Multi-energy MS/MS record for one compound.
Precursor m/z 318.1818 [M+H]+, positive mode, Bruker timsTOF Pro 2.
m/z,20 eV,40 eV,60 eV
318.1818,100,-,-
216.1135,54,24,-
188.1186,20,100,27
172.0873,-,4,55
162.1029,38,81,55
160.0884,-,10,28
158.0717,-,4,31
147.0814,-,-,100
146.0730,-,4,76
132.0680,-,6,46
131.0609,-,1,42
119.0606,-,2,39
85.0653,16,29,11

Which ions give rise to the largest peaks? 216.1135 C12H14N3O+, 188.1186 C11H14N3+, 172.0873 C10H10N3+, 162.1029 C9H12N3+, 160.0884 C9H10N3+, 158.0717 C9H8N3+, 146.0730 C8H8N3+, 132.0680 C8H8N2+
State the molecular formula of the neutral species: C17H23N3O3
In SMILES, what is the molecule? c12ccccc1nc(N(C)C(=O)C(C)OCC1CCCO1)n2C
